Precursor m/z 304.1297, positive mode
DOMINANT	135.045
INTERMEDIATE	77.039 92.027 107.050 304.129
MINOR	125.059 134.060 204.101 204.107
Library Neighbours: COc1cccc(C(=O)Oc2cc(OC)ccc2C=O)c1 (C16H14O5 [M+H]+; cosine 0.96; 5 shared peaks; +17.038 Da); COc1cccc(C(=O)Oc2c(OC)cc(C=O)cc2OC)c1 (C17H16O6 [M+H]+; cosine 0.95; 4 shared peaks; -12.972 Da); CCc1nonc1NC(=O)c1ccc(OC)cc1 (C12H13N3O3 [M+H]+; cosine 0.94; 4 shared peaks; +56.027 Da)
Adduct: [M+H]+
Formula: C15H17N3O4
Fragments: 135.045 C8H7O2+, 107.050 C7H7O+, 77.039 C6H5+
Diagnostic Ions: 135.045 = methylenedioxybenzyl or methoxybenzoyl; 77.039 = phenyl
Name: 3-methoxy-N-[(3S,4S)-4-(1H-pyrazol-4-yloxy)oxolan-3-yl]benzamide
Smiles: COc1cccc(C(=O)NC2COCC2Oc2cn[nH]c2)c1
Instrument: Bruker timsTOF Pro 2
Collision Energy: stepped 20/40/60 eV
Ccs: 167.4
